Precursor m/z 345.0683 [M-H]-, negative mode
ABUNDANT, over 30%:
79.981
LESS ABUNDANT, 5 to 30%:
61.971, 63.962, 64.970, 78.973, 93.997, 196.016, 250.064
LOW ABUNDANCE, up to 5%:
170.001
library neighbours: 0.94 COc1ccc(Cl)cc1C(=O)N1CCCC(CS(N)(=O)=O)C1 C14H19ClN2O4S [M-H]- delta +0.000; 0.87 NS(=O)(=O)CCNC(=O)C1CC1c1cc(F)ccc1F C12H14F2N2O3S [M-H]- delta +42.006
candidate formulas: C14H19ClN2O4S (+0.5 ppm), C17H16Cl2N4 (+1.1 ppm), C9H20Cl2N6O2S (+3.0 ppm), C13H8F2N8O2 (+5.1 ppm), C15H9F3N6O (-9.9 ppm); 114 CHNOPSFCl formulas within 10 ppm
formula: C14H19ClN2O4S
precursor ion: C14H18ClN2O4S-
fragments: 250.064 C13H13ClNO2-; 196.016 C9H7ClNO2-; 93.997 CH4NO2S-; 79.981 H2NO2S-; 64.970 HO2S-; 63.962 O2S-; 61.971 NOS-
smiles: COc1cc(Cl)ccc1C(=O)N1CCCC(CS(N)(=O)=O)C1
instrument: Bruker timsTOF Pro 2
collision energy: 40 eV
ccs: 175.8
